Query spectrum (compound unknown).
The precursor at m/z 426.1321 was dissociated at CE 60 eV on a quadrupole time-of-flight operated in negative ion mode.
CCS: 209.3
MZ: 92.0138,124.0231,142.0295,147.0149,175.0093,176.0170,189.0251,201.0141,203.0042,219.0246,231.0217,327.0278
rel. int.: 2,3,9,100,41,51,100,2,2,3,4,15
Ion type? [M-H]-. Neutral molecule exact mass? 427.1388. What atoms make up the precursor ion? C22H24N3O2S2-. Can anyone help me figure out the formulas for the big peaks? 189.0251 C10H7NOS-, 176.0170 C9H6NOS-, 147.0149 C8H5NS-. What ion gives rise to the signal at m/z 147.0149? C8H5NS-. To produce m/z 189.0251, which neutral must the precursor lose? C12H17N2OS. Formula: C22H25N3O2S2. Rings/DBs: 12. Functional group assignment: amide, tertiary amine, pyridine, piperidine, thiophene. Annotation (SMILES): CC1CCN(C(CNC(=O)c2ccc(-c3cccs3)[nH]c2=O)c2cccs2)CC1.
